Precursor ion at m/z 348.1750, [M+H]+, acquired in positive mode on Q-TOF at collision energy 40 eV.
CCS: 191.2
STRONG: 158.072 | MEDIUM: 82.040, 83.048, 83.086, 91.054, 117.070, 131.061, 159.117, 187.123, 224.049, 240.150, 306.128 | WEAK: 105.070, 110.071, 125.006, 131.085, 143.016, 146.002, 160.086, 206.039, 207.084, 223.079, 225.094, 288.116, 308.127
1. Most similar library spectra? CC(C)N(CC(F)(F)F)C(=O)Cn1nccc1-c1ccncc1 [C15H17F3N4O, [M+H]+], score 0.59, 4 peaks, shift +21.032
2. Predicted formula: C18H25N3O2S
3. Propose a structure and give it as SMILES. CC(C)n1nccc1NS(=O)(=O)c1ccc(C2CCCCC2)cc1
